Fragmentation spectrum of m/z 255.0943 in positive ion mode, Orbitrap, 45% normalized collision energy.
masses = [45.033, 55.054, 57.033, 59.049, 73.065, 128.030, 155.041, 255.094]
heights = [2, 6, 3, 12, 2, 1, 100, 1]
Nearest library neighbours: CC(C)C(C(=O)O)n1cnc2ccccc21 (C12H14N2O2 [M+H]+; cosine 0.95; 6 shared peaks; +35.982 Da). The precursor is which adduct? [M+H]+. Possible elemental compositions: C7H18N4O2S2 (-0.4 ppm), C12H12F2N2O2 (+1.3 ppm), C14H16ClFO (-1.4 ppm), C17H15Cl (+3.1 ppm), C9H13F3N2O3 (-3.2 ppm); 8 CHNOPSFCl formulas within 5 ppm. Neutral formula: C12H12F2N2O2. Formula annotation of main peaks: 155.041 C7H5F2N2+; 59.049 C3H7O+; 55.054 C4H7+. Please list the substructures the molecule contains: carboxylic acid; benzene ring; imidazole; aryl fluoride. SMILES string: CC(C)C(C(=O)O)n1cnc2cc(F)c(F)cc21. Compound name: 2-(5,6-difluoro-1H-1,3-benzodiazol-1-yl)-3-methylbutanoic acid.
